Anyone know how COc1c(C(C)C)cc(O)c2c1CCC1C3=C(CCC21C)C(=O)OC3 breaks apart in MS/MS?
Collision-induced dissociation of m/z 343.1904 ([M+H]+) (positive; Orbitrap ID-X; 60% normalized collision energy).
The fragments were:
large | 93.0695 [C7H9+] 148.0515 [C9H8O2+] 163.0750 [C10H11O2+] 177.0907 [C11H13O2+] 201.0903 [C13H13O2+] 213.0905 225.0909 [C15H13O2+] 226.0985 [C15H14O2+] 239.1062 [C16H15O2+] 240.1140 [C16H16O2+] 255.1377 [C17H19O2+] 282.0887
